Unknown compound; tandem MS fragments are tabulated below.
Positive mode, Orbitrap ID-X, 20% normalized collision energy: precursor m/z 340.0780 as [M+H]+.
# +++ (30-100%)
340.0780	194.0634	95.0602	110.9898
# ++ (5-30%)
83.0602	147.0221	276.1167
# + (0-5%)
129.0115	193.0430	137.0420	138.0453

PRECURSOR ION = C14H18N3O3S2+
FRAGMENTS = 194.0634 C10H12NOS+, 147.0221 C4H7N2O2S+, 129.0115 C4H5N2OS+, 110.9898 C5H3OS+, 83.0602 C4H7N2+
FORMULA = C14H17N3O3S2
GROUPS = amide; piperidine; thiophene; imidazole
SMILES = Cn1ccnc1S(=O)(=O)C1CCN(C(=O)c2ccsc2)CC1
